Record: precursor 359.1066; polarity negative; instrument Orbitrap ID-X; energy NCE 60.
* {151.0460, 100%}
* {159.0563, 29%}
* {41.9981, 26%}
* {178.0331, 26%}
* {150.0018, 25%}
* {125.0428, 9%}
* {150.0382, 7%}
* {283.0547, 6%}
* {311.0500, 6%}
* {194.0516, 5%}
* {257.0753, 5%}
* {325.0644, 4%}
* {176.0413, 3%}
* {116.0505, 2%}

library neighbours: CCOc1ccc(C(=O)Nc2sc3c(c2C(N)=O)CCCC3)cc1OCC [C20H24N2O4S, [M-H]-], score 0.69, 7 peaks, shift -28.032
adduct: [M-H]-
neutral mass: 360.1144
formula: C18H20N2O4S
smiles: COc1ccc(C(=O)Nc2sc3c(c2C(N)=O)CCCC3)cc1OC
